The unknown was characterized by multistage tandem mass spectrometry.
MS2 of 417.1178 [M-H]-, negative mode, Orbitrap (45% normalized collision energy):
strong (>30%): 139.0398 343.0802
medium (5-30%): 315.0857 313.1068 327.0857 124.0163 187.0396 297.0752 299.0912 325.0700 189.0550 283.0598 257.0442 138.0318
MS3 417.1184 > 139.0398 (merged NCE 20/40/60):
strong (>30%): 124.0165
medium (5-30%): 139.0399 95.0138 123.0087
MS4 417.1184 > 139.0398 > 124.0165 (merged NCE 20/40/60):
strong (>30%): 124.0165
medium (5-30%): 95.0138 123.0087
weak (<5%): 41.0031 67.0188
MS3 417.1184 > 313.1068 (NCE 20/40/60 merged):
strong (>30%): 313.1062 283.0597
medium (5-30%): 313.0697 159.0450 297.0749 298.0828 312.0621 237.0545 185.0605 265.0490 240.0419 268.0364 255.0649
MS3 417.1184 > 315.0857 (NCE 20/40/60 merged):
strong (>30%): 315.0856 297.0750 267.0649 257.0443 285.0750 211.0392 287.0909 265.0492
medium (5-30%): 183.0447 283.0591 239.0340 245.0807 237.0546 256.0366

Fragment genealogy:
C21H21O9- -(C14H14O6)-> C7H7O3- -(CH3)-> C6H4O3-
C21H21O9- -(C3H4O4)-> C18H17O5-
C21H21O9- -(C4H6O3)-> C17H15O6-
Molecular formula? C21H22O9
Which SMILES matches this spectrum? COc1cc(C2c3cc4c(c(O)c3CC(CO)C2C(=O)O)OCO4)cc(OC)c1O
